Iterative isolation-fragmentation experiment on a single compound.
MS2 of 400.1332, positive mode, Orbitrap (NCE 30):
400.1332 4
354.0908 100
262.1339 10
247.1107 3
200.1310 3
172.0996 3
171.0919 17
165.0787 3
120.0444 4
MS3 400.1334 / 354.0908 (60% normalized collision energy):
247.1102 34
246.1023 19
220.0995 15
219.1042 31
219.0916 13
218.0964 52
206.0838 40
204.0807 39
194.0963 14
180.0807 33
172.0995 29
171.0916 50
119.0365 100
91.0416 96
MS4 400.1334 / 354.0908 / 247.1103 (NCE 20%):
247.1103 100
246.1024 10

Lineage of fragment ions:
C20H22N3O4S+, minus C2H6O gives C18H16N3O3S+
Question: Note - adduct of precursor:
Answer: [M+H]+
Question: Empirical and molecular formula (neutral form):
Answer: C20H21N3O4S
Question: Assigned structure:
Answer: c1cc(NS(=O)(=O)c2cc(-c3cc(C)[nH]n3)ccc2C)cc(C(=O)OCC)c1
Question: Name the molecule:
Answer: ETHYL 3-[2-METHYL-5-(3-METHYL-1H-PYRAZOL-5-YL)BENZENESULFONAMIDO]BENZOATE
